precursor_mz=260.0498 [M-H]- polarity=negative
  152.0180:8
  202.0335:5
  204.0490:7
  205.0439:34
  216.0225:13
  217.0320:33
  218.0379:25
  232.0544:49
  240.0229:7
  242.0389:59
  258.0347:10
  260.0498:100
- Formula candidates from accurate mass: C12H11N3O2S (-0.5 ppm), C7H14F3N3S2 (-4.0 ppm), C17H8FNO (-7.3 ppm); 32 CHNOPSFCl formulas within 10 ppm
- Which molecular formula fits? C12H11N3O2S
- Peak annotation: 242.0389 C12H8N3OS-, 232.0544 C11H10N3OS-, 218.0379 C10H8N3OS-, 216.0225 C10H6N3OS-
- Annotation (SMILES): Cc1sc2nc(Cc3ccon3)[nH]c(=O)c2c1C
- Instrument: Bruker timsTOF Pro 2
- CE: stepped 20/40/60 eV
- CCS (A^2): 168.3
